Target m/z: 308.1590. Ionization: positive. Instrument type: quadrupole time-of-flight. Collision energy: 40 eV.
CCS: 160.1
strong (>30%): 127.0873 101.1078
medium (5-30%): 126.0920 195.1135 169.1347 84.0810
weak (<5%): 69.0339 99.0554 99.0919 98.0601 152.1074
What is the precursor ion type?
[M+H]+
Neutral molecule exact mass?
307.1508
Elemental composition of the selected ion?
C13H21F3N3O2+
Major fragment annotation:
195.1135 C10H15N2O2+; 169.1347 C9H17N2O+; 127.0873 C6H11N2O+; 126.0920 C7H12NO+; 101.1078 C5H13N2+
Interpret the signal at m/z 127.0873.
C6H11N2O+
What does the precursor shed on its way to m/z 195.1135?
C3H6F3N
Predicted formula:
C13H20F3N3O2
Ring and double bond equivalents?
4
Substructure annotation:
amide, urea, trifluoromethyl
Annotation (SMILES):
FC(F)(F)CCNC(=O)N1CCCN(C(=O)C2CC2)CC1
